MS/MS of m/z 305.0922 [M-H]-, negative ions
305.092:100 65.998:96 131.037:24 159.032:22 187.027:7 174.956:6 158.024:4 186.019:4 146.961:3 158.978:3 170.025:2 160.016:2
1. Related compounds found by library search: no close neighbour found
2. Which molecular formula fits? C18H14N2O3
3. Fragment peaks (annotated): 187.027 C10H5NO3-, 159.032 C9H5NO2-, 131.037 C8H5NO-
4. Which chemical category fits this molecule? Hydroxycinnamic acids and derivatives
5. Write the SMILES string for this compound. N#CC(=Cc1ccc(O)c(O)c1)C(=O)N1CCc2ccccc21
6. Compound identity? Tyrphostin AG 528
7. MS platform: Orbitrap ID-X
8. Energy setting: merged NCE 20/30/45/60
